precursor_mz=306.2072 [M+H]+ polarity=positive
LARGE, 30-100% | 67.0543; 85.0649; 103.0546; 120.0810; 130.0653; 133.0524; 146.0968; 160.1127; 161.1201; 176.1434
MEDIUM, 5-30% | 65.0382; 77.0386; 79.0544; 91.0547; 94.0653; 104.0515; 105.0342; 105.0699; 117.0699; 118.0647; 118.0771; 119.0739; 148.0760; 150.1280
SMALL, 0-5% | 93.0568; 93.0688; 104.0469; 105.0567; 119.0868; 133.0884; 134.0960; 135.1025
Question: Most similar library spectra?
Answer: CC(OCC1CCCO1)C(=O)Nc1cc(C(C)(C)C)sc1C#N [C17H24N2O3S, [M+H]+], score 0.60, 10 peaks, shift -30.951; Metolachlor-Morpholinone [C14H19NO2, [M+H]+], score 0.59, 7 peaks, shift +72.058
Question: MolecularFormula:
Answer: C18H27NO3
Question: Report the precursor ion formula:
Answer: C18H28NO3+
Question: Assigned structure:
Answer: CC(OCC1CCCO1)C(=O)Nc1ccc(C(C)(C)C)cc1
Question: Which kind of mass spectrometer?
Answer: Bruker timsTOF Pro 2
Question: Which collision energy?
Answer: 60 eV
Question: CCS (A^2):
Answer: 182.5
